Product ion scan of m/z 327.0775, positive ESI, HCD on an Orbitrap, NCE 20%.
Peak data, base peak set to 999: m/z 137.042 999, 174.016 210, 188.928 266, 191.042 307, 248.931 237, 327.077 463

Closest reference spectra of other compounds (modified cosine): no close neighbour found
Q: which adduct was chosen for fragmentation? [M+H]+
What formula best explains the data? C15H13F3N2OS
Product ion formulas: 191.042 C7H6F3N2O+; 174.016 C7H3F3NO+; 137.042 C8H9S+
Enter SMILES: O=C(NCC1(c2ccsc2)CC1)c1ccc(C(F)(F)F)nc1
